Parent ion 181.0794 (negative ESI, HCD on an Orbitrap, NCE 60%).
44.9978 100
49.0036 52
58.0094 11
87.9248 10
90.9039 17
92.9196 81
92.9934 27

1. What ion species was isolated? [M-H]-
2. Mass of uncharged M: 182.0867
3. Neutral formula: C6H12F2N2O2
